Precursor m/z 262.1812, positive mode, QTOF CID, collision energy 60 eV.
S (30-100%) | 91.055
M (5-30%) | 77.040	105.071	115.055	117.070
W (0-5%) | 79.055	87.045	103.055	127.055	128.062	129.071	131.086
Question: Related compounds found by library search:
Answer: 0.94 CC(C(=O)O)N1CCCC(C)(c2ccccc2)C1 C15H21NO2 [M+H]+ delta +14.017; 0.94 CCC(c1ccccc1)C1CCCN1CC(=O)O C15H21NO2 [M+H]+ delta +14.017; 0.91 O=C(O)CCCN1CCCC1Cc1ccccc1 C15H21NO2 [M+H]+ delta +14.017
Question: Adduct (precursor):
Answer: [M+H]+
Question: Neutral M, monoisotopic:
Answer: 261.1729
Question: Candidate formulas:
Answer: C13H24FNO3 (-0.4 ppm), C16H23NO2 (+4.0 ppm), C9H20FN7O (+9.9 ppm); 7 CHNOPSFCl formulas within 10 ppm
Question: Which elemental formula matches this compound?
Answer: C16H23NO2
Question: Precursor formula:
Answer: C16H24NO2+
Question: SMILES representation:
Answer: CC1(c2ccccc2)CCCN(CCCC(=O)O)C1
